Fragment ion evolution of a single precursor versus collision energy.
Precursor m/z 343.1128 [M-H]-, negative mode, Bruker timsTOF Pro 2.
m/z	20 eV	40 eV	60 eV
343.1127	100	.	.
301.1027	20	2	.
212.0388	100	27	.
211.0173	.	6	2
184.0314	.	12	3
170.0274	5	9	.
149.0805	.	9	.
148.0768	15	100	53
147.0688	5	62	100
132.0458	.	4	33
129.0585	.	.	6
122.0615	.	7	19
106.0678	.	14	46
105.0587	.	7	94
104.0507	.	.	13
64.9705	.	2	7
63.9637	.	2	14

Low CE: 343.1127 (C18H19N2O3S-) most intense. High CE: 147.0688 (C9H9NO-) most intense.
Q: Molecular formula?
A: C18H20N2O3S
Q: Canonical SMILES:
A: CC(=O)Nc1cc(S(=O)(=O)NC2CC2c2ccccc2)ccc1C
